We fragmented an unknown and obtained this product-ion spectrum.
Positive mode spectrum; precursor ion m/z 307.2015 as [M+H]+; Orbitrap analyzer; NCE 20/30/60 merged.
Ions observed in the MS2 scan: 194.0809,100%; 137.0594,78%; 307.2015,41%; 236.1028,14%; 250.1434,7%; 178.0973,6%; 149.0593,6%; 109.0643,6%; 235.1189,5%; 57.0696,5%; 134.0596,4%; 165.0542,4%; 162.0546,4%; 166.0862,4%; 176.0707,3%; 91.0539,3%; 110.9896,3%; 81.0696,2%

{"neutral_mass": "306.1943", "precursor_ion": "C17H27N2O3+", "fragments": "250.1434 C14H20NO3+; 235.1189 C13H17NO3+; 194.0809 C10H12NO3+; 149.0593 C9H9O2+; 137.0594 C8H9O2+; 134.0596 C8H8NO+; 109.0643 C7H9O+; 57.0696 C4H9+", "diagnostic_ions": "57.0696 = butyl cation", "formula": "C17H26N2O3", "rdbe": "6", "groups": "amide, methoxy, secondary amine, benzene ring", "smiles": "COc1cccc(CNC2CC2)c1OCC(=O)NC(C)(C)C"}
